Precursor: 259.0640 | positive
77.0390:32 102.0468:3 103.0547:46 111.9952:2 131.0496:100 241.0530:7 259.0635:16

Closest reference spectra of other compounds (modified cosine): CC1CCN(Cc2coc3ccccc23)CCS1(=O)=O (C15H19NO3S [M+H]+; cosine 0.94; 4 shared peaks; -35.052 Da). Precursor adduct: [M+H]+. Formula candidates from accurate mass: C14H11ClN2O (+2.8 ppm), C12H10N4OS (-3.1 ppm), C9H11ClF4N2 (+7.9 ppm); 30 CHNOPSFCl formulas within 10 ppm. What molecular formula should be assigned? C14H11ClN2O. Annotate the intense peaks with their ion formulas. 241.0530 C14H10ClN2+, 131.0496 C9H7O+, 103.0547 C8H7+, 102.0468 C8H6+, 77.0390 C6H5+. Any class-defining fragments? 77.0390 = phenyl. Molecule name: N-(3-chloropyridin-2-yl)-4-ethenylbenzamide. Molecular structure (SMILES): C=Cc1ccc(C(=O)Nc2ncccc2Cl)cc1. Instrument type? Bruker timsTOF Pro 2. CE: stepped 20/40/60 eV. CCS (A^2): 155.6.
